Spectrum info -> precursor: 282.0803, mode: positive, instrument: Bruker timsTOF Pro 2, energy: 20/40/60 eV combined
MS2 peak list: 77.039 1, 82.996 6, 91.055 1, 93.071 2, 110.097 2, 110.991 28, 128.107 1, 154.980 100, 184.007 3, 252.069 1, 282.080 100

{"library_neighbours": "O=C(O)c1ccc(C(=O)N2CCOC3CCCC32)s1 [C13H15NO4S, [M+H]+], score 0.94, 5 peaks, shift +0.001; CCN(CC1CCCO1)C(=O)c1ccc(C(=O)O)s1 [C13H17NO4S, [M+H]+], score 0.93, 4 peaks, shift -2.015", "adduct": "[M+H]+", "formula": "C13H15NO4S", "fragments": "154.980 C6H3O3S+, 110.991 C5H3OS+, 82.996 C4H3S+", "name": "5-{2-oxa-7-azaspiro[4.4]nonane-7-carbonyl}thiophene-2-carboxylic acid", "smiles": "O=C(O)c1ccc(C(=O)N2CCC3(CCOC3)C2)s1"}
